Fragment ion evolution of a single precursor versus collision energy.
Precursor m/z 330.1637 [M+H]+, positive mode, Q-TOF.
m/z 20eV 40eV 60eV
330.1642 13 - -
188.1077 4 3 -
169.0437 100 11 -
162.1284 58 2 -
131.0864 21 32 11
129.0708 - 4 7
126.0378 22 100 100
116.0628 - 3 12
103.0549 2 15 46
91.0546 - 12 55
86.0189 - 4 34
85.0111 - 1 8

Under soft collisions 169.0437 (C7H9N2OS+) leads; under hard collisions 126.0378 (C6H8NS+) leads.
For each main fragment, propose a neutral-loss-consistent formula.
169.0437 C7H9N2OS+; 162.1284 C11H16N+; 131.0864 C10H11+; 126.0378 C6H8NS+; 116.0628 C9H8+; 103.0549 C8H7+; 91.0546 C7H7+
Best-fit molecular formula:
C18H23N3OS
What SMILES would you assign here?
Cc1nc(CNC(=O)N(C)CC2(c3ccccc3)CC2)sc1C
